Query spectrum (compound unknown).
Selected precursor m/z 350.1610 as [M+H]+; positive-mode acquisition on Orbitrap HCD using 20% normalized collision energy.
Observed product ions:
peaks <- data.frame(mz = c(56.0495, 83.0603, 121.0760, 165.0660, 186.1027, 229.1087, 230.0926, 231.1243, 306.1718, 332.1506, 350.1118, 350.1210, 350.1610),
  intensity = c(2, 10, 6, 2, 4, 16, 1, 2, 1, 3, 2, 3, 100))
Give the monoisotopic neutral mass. 349.1539. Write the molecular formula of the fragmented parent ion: C19H20N5O2+. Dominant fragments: 186.1027 C11H12N3+, 121.0760 C7H9N2+, 83.0603 C4H7N2+. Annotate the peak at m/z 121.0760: C7H9N2+. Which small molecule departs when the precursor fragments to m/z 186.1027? C8H8N2O2. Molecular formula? C19H19N5O2. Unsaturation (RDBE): 13. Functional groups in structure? amide; benzene ring; pyrazole. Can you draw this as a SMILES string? Cc1c(NC(=O)c2cc3c(nn2)CCC3)c(=O)n(-c2ccccc2)n1C.
